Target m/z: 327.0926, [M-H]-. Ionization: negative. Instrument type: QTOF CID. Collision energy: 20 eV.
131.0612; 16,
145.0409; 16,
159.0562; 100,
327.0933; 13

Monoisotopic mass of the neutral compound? 328.0994
Best-fit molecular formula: C16H16N4O2S
Precursor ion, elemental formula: C16H15N4O2S-
Enter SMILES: c1nc(CNC(=O)Cn2c(=O)cnc3ccccc32)sc1CC
Identify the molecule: N-[(5-ethyl-1,3-thiazol-2-yl)methyl]-2-(2-oxo-1,2-dihydroquinoxalin-1-yl)acetamide
